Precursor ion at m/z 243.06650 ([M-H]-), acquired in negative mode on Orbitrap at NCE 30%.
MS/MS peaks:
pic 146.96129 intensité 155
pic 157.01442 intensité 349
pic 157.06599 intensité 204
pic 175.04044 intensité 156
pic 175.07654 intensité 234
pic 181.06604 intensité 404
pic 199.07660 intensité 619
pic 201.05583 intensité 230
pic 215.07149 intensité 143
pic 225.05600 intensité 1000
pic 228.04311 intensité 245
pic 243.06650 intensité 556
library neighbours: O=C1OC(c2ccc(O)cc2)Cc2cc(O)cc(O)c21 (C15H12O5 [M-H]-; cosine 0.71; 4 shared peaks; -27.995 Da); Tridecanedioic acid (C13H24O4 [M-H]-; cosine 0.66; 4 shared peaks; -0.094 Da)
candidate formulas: C14H12O4 (+0.9 ppm), C7H9F5N4 (-3.9 ppm), C9H13ClN4O2 (+4.4 ppm); 12 CHNOPSFCl formulas within 5 ppm
formula: C14H12O4
np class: Shikimates and Phenylpropanoids / Stilbenoids
smiles: C(=Cc1cc(O)cc(O)c1)c1c(O)cccc1O
name: Gnetol
